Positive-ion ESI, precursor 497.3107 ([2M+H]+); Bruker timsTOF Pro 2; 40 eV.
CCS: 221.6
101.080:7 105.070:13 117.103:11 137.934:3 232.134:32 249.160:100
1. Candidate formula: C14H20N2O2
2. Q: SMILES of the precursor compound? C1COC(CN)CN1C(=O)Cc1cccc(C)c1
